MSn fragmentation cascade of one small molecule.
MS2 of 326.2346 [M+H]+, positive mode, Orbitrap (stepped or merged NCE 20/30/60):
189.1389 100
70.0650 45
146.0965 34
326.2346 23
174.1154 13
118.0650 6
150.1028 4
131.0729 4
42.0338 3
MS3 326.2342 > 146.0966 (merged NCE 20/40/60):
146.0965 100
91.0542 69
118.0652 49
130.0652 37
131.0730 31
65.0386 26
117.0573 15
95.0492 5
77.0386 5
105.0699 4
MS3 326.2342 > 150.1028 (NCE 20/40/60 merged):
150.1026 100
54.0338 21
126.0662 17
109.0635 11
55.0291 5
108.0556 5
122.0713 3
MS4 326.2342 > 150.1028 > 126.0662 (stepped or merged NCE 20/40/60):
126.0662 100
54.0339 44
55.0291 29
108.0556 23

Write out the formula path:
C19H28N5+ -(C9H16N4)-> C10H12N+
C19H28N5+ -(C11H16N2)-> C8H12N3+
1. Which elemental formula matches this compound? C19H27N5
2. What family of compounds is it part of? Diazinanes / Piperazines
3. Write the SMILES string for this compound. Cc1ccccc1N1CCN(CCc2nnc3n2CCCC3)CC1
4. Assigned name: Dapiprazole
